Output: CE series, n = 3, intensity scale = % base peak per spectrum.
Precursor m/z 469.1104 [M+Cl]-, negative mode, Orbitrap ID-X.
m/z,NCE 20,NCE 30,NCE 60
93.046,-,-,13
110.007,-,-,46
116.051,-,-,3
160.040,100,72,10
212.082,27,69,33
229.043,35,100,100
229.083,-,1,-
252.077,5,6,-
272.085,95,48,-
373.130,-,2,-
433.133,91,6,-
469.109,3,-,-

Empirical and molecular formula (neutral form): C23H22N4O3S. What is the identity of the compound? N-PHENYL-6-({2-[2-(PHENYLFORMAMIDO)ACETAMIDO]ETHYL}SULFANYL)PYRIDINE-3-CARBOXAMIDE. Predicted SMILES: c1ccccc1C(=O)NCC(=O)NCCSc1ccc(C(=O)Nc2ccccc2)cn1.
